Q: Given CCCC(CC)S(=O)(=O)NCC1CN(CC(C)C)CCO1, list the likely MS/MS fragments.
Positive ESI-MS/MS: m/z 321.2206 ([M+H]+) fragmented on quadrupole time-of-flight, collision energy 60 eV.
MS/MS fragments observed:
msms <- data.frame(mz = c(70.066, 74.061, 86.060, 86.095, 88.076, 98.060, 100.076, 100.113, 112.112, 130.122, 142.124, 156.139),
  rel = c(460, 780, 527, 207, 861, 245, 889, 192, 196, 374, 246, 999),
  label = c("C4H8N+", "C3H8NO+", "C4H8NO+", "C5H12N+", "C4H10NO+", "C5H8NO+", "C5H10NO+", "C6H14N+", "C7H14N+", "C7H16NO+", "C8H16NO+", "C9H18NO+"))
